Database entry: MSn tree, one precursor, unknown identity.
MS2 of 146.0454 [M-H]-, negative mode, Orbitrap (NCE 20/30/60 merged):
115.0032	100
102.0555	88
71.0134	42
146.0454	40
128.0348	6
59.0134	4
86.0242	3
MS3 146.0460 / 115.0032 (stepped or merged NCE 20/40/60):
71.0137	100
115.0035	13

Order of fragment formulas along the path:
C5H8NO4-, minus CH5N gives C4H3O4-
1. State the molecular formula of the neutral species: C5H9NO4
2. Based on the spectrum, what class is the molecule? Carboxylic acids and derivatives / Amino acids, peptides, and analogues
3. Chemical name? N-methyl-D-aspartic acid
4. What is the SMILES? CNC(CC(=O)O)C(=O)O
